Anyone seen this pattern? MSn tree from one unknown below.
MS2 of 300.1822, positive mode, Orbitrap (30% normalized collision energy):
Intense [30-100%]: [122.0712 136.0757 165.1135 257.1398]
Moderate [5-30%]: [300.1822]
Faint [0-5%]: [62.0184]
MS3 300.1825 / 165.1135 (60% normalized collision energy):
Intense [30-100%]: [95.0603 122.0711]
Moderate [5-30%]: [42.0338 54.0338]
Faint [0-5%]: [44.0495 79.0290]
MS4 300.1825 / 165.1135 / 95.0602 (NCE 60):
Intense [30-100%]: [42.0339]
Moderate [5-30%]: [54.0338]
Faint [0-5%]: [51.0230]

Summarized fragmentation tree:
C16H22N5O+, minus C8H9NO gives C8H13N4+
{"adduct": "[M+H]+", "formula": "C16H21N5O", "smiles": "Cc1cc(C)c(CNc2ncnc3c2CN(C)CC3)c(=O)[nH]1"}
